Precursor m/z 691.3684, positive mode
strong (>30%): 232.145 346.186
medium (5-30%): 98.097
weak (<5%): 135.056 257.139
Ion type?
[2M+H]+
Molecular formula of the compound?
C17H23N5O3
Main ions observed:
346.186 C17H24N5O3+; 232.145 C13H18N3O+; 135.056 C7H7N2O+; 98.097 C6H12N+
Best-matching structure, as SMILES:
COCc1nc(C2CCCCCN2C(=O)c2cc(C3CC3)[nH]n2)no1
Which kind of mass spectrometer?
Bruker timsTOF Pro 2
Energy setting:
40 eV
Collision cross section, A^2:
269.7
